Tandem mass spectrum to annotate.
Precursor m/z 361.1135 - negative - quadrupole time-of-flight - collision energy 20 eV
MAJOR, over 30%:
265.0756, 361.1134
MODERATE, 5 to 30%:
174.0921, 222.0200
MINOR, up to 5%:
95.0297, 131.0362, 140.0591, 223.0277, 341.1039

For [M-H]- the neutral molecule weighs 361.1135 + 1.0073 = 362.1208.
Got 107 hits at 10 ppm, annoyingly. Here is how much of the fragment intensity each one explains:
C12H20ClFN8S +1.0 ppm, 100%
C17H19FN4O2S -1.4 ppm, 100%
C19H20ClFN2O2 +2.9 ppm, 100%
C10H16F2N10OS +2.9 ppm, 100%
C18H20FN2O3P +3.4 ppm, 100%
Coverage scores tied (C19H20ClFN2O2, C12H20ClFN8S); formula set to C19H20ClFN2O2 (+2.9 ppm, RDBE 10).
Taking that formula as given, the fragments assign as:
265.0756 C13H14ClN2O2-, loss of C6H5F
222.0200 C10H7ClN2O2-, loss of C9H12F
174.0921 C11H12NO-, loss of C8H7ClFNO
Matched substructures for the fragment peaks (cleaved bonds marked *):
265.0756 *C(=O)NC(C(=O)NCc1cccc(Cl)c1)C(C)C
222.0200 *C(=O)NC(*)C(=O)NCc1cccc(Cl)c1
174.0921 *c1ccccc1C(=O)NC(*)C(C)C
The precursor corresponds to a C19H20ClFN2O2 species with structure c1ccc(CNC(=O)C(NC(=O)c2ccccc2F)C(C)C)cc1Cl.
